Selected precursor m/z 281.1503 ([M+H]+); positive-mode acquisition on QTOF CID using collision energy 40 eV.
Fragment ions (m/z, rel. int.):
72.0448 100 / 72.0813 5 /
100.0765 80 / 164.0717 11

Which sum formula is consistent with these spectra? C14H20N2O4
Any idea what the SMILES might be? O=C(OCCC(=O)N(C)C)c1noc2c1CCCCC2
